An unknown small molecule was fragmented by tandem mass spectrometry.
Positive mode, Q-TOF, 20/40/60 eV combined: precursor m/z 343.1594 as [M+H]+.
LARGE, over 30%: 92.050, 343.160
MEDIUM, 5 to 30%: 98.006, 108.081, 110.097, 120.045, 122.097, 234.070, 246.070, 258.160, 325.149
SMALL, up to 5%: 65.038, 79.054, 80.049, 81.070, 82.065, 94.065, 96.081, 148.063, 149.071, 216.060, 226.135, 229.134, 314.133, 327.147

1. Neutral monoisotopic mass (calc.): 342.1514
2. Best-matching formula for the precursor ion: C18H23N4OS+
3. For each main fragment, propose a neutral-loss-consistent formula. 325.149 C18H21N4S+, 246.070 C12H12N3OS+, 234.070 C11H12N3OS+, 122.097 C8H12N+, 120.045 C7H6NO+, 110.097 C7H12N+, 98.006 C4H4NS+, 92.050 C6H6N+
4. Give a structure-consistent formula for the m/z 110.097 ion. C7H12N+
5. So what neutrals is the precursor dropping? H2O (water) to 325.149
6. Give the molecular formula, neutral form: C18H22N4OS
7. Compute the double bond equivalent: 10
8. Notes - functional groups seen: amide, secondary amine, pyridine, piperidine, thiazole
9. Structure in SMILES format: Cc1cccc(C(=O)N(Cc2nccs2)C2CC23CCNCC3)n1
